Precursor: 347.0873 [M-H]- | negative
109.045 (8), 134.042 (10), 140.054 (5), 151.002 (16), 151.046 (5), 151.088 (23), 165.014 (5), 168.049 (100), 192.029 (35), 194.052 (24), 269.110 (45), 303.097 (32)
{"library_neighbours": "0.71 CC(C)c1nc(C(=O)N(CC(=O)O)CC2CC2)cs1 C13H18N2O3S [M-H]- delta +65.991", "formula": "C17H17FN2O3S", "fragments": "303.097 C16H16FN2OS-; 194.052 C9H10N2OS-; 192.029 C10H7FNS-; 109.045 C7H6F-", "smiles": "O=C(O)C1CCCCN1C(=O)c1cnc(Cc2ccc(F)cc2)s1", "instrument": "Bruker timsTOF Pro 2", "collision_energy": "40 eV", "ccs": "187.2"}
